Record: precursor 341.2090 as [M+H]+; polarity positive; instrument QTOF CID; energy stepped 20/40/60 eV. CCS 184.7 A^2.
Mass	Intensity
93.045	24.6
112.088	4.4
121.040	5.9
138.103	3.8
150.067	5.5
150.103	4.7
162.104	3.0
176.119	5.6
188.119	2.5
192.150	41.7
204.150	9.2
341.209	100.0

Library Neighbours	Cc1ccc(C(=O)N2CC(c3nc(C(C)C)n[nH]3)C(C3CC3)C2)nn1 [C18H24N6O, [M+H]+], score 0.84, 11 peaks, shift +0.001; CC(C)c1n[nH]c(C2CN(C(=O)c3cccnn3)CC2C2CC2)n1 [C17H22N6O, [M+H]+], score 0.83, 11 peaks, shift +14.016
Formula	C18H24N6O
Fragments	204.150 C12H18N3+, 192.150 C11H18N3+, 176.119 C10H14N3+, 121.040 C6H5N2O+, 93.045 C5H5N2+
Rdbe	10
Groups	amide; pyrrolidine
Smiles	Cc1cnc(C(=O)N2CC(c3nc(C(C)C)n[nH]3)C(C3CC3)C2)cn1
Name	2-[(3R,4R)-3-cyclopropyl-4-[3-(propan-2-yl)-1H-1,2,4-triazol-5-yl]pyrrolidine-1-carbonyl]-5-methylpyrazine
